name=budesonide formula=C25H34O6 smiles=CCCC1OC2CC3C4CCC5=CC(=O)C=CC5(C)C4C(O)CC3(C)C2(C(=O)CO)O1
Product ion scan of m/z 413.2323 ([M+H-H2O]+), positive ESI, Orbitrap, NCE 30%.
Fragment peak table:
msms = [(121.0644, 29, "C8H9O+"), (135.0800, 26, "C9H11O+"), (147.0801, 100, "C10H11O+"), (171.0803, 36, "C12H11O+"), (173.0959, 79, "C12H13O+"), (225.1272, 39, "C16H17O+"), (226.1352, 28, "C16H18O+"), (227.1424, 23, "C16H19O+")]
